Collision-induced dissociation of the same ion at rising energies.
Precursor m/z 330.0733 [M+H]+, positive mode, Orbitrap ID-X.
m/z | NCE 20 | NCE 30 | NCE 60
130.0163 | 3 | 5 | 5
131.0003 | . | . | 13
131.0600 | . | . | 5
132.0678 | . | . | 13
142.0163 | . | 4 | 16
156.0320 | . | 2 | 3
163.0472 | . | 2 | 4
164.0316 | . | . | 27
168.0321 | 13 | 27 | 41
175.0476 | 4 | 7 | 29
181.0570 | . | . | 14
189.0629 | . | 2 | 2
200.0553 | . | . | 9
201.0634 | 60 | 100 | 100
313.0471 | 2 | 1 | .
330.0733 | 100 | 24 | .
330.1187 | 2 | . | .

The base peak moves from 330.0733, C13H12ClF3N5+, at the lowest energy to 201.0634, C9H8F3N2+, at the highest.
fragments: 201.0634 C9H8F3N2+, 181.0570 C9H7F2N2+, 175.0476 C7H6F3N2+, 168.0321 C7H7ClN3+, 142.0163 C5H5ClN3+
formula: C13H11ClF3N5
smiles: FC(F)(F)c1ccnc(N2CC(Nc3ncc(Cl)cn3)C2)c1
